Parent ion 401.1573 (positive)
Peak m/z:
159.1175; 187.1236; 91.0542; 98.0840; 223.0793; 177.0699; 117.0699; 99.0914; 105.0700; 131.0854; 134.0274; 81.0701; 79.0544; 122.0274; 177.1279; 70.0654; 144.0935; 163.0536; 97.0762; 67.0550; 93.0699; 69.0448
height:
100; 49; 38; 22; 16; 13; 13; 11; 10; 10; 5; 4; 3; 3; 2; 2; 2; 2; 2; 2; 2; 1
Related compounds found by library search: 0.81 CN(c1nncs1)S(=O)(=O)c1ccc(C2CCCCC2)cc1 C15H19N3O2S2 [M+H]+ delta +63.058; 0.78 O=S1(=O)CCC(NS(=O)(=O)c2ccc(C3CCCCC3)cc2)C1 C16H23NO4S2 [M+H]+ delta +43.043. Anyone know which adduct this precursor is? [M+H]+. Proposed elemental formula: C18H28N2O4S2. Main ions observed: 223.0793 C12H15O2S+; 159.1175 C12H15+; 117.0699 C9H9+; 98.0840 C5H10N2+; 91.0542 C7H7+. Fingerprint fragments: 91.0542 = benzyl/tropylium. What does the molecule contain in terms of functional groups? sulfonamide; benzene ring. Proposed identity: 1-(4-cyclohexylbenzenesulfonyl)-4-methanesulfonyl-1,4-diazepane. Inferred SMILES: C1CCCC(c2ccc(S(=O)(=O)N3CCCN(S(C)(=O)=O)CC3)cc2)C1. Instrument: Bruker timsTOF Pro 2. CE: 40 eV. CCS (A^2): 192.4.
